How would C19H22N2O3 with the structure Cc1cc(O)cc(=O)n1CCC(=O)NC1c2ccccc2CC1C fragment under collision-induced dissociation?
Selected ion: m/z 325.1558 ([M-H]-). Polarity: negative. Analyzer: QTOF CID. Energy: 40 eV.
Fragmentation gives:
{"mz": [124.040,80.051,82.030], "intensity": [100,12,6], "ion": ["C6H6NO2-","C5H6N-","C4H4NO-"]}
